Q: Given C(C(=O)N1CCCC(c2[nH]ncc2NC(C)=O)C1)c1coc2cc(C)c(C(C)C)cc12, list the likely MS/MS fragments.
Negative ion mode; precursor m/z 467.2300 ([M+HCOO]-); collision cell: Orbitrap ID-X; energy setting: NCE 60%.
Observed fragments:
Strong, >30%: 207.1244
Medium, 5-30%: 138.0668 [C6H8N3O-]	165.1141 [C8H13N4-]
Weak, <5%: 150.0668 [C7H8N3O-]
